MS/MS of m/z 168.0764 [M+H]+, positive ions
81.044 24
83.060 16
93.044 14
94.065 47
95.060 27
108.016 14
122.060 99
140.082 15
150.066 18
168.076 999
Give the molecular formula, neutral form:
C7H9N3O2
What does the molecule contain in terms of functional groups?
carboxylic acid
Annotated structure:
CN(C)c1ccc(C(=O)O)nn1
Instrument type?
Orbitrap ID-X
Which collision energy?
NCE 20%
